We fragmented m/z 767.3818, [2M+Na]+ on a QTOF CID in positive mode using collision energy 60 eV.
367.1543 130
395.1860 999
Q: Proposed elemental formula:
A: C20H25FN4O2
Q: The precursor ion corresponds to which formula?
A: C40H50F2N8NaO4+
Q: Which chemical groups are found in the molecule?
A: amide, benzene ring, aryl fluoride
Q: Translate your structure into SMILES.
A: C1CCC1(C(=O)NCCCn1nc2n(c1=O)CCCC2)c1ccc(F)cc1
